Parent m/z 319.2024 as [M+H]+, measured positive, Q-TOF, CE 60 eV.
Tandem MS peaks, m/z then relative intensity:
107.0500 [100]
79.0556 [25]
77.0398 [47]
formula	C18H26N2O3
smiles	COC1CC(C(N)=O)N(Cc2ccccc2OC2CCCC2)C1
